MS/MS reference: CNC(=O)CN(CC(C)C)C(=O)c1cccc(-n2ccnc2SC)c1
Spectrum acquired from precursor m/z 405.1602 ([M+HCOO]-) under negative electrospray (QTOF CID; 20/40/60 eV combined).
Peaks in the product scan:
mz	Relative intensity
169.098	100
112.027	56
359.154	27
113.017	24
302.132	19
189.049	12
230.038	7
97.994	6
245.065	4
245.057	3
246.069	3
Collision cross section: 200.0
